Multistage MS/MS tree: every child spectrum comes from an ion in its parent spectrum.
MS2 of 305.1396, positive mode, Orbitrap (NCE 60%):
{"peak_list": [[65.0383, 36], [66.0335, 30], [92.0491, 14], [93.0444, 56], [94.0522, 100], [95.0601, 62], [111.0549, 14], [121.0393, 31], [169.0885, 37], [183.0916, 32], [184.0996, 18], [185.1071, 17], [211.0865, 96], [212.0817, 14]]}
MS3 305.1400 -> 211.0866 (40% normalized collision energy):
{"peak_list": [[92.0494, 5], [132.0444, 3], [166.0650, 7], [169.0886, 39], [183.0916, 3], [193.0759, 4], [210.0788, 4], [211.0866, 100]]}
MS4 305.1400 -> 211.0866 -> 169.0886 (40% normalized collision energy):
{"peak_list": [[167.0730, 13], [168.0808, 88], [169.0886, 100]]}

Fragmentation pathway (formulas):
C18H17N4O+ -(C5H6N2)-> C13H11N2O+ -(CNO)-> C12H11N+
1. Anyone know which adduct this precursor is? [M+H]+
2. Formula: C18H16N4O
3. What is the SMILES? Cc1nnccc1C(=O)Nc1ccc(Cc2ccncc2)cc1
